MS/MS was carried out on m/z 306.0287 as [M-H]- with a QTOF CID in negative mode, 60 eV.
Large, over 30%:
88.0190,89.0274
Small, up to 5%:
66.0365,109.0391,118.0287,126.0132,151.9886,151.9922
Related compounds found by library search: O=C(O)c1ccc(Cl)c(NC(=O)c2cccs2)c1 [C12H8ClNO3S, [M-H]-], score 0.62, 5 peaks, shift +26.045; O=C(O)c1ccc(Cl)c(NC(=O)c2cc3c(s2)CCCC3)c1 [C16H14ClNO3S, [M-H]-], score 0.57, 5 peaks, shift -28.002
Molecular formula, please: C13H10ClN3O4
Note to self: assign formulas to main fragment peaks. 151.9922 C7H3ClNO-; 109.0391 C5H5N2O-; 89.0274 C6H3N-; 88.0190 C6H2N-
Translate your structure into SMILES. Cn1nc(C(=O)Nc2cc(C(=O)O)ccc2Cl)ccc1=O
What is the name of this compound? 4-chloro-3-(1-methyl-6-oxo-1,6-dihydropyridazine-3-amido)benzoic acid
